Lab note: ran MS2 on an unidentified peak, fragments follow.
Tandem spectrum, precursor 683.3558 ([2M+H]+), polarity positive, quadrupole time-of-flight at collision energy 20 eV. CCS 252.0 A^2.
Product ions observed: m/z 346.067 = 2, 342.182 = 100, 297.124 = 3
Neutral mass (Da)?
341.1739
Which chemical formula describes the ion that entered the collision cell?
C38H47N6O6+
m/z 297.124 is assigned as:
C17H17N2O3+
Suggest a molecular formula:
C19H23N3O3
Annotated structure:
CCNC(=O)c1ccc(C)c(NC(=O)c2ccc(C)nc2OCC)c1
Any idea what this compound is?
2-ethoxy-N-[5-(ethylcarbamoyl)-2-methylphenyl]-6-methylpyridine-3-carboxamide
